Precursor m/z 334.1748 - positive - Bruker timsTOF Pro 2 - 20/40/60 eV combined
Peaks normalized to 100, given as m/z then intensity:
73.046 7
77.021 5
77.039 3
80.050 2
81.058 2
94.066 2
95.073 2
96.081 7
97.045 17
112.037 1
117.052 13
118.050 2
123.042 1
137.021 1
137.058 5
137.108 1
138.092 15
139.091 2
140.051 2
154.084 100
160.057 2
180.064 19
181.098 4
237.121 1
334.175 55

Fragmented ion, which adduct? [M+H]+
Which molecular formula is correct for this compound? C15H22F3N3O2
Annotation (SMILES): Cc1noc(C)c1C(C)CNC(=O)N1CC(C)(CC(F)(F)F)C1
